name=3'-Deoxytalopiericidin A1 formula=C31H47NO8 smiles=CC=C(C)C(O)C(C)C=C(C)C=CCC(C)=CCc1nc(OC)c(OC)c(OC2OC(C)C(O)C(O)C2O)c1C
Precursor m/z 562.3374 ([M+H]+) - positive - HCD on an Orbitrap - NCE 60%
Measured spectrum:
mid, 5-30% | 57.0698 [C4H9+]; 67.0541 [C5H7+]; 119.0855 [C9H11+]; 183.0892 [C9H13NO3+]; 206.0814 [C11H12NO3+]; 209.1048 [C11H15NO3+]; 236.1286 [C13H18NO3+]
high, 30-100% | 85.0647 [C5H9O+]; 95.0854 [C7H11+]; 168.0658 [C8H10NO3+]; 182.0815 [C9H12NO3+]; 208.0971 [C11H14NO3+]
